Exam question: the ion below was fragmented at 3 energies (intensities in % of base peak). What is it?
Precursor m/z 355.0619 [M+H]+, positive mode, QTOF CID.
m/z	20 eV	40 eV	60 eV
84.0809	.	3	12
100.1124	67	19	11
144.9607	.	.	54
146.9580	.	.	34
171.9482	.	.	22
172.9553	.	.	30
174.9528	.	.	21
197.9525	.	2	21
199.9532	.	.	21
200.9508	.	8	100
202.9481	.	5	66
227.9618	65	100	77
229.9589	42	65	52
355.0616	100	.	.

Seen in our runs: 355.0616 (C16H17Cl2N2O3+) tops the low-energy scan, 200.9508 (C8H3Cl2O2+) tops the high-energy scan.
1. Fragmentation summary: 227.9618 C9H4Cl2NO2+; 200.9508 C8H3Cl2O2+; 197.9525 C8H2Cl2NO+; 172.9553 C7H3Cl2O+; 171.9482 C7H2Cl2O+; 144.9607 C6H3Cl2+; 100.1124 C6H14N+; 84.0809 C5H10N+
2. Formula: C16H16Cl2N2O3
3. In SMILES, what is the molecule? C=C(C)CN(CC)C(=O)CN1C(=O)c2cc(Cl)c(Cl)cc2C1=O
